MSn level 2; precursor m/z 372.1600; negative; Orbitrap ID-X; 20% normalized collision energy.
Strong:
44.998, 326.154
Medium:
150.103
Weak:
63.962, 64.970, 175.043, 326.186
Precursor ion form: [M+HCOO]-. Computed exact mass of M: 327.1617. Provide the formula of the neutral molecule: C15H25N3O3S. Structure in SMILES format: O=S(=O)(CCC1CCCOC1)N1CCCC(c2ccn[nH]2)C1.
